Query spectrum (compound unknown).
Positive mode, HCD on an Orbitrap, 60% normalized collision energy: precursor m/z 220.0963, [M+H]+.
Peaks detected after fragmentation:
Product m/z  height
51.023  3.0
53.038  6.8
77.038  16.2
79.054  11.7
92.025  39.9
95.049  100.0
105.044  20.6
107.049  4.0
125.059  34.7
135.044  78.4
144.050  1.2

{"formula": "C12H13NO3", "smiles": "COc1ccc(C(=O)N2CCCC2=O)cc1", "name": "aniracetam"}
